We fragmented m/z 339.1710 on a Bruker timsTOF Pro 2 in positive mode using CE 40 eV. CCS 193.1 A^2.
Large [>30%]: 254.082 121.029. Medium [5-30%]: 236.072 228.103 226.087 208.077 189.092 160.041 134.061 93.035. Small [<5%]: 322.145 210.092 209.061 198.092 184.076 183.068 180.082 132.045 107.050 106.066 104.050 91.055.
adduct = [M+H]+
neutral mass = 338.1630
formula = C20H22N2O3
smiles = C1CCCC1Oc1cccc(C(=O)Nc2cccc(C(N)=O)c2C)c1
